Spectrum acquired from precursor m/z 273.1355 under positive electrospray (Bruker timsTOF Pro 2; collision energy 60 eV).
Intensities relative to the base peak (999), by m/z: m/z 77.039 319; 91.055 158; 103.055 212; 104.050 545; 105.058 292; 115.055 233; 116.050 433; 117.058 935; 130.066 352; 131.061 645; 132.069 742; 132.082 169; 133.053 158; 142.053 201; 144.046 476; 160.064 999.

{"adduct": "[M+H]+", "formula": "C14H16N4O2", "smiles": "C(Nc1cccc2c1CCNC2=O)c1nc(CC)no1"}
